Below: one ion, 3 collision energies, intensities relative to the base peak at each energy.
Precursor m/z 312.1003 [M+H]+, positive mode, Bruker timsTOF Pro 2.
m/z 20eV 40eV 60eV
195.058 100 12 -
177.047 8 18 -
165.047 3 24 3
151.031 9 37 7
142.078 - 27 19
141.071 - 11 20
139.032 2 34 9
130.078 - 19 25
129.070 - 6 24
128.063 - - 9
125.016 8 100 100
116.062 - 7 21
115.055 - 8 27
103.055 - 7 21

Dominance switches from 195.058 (C11H12ClO+) to 125.016 (C7H6Cl+) across the collision energy range.
{"fragments": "195.058 C11H12ClO+, 177.047 C11H10Cl+, 165.047 C10H10Cl+, 151.031 C9H8Cl+, 142.078 C11H10+, 141.071 C11H9+, 139.032 C8H8Cl+, 130.078 C10H10+", "formula": "C15H18ClNO4", "smiles": "CC(NC(=O)C1(c2ccccc2Cl)CCOCC1)C(=O)O"}
